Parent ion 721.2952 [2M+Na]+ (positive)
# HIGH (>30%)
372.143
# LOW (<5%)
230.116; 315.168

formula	C18H23NO6
groups	carboxylic acid, amide, benzene ring
smiles	CCCN(CC1COc2ccccc2O1)C(=O)C1CCC(C(=O)O)O1
instrument	Bruker timsTOF Pro 2
collision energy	40 eV
ccs	249.5
